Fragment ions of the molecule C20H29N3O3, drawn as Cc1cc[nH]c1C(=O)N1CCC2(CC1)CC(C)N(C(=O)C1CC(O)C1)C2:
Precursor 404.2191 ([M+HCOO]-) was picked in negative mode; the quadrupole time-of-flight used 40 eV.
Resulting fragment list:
314.187	100
358.214	96
260.177	24
302.190	21
123.058	16
340.199	9
260.183	7
357.192	4
223.182	3
359.211	3
231.149	3
96.045	3
CCS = 197.8
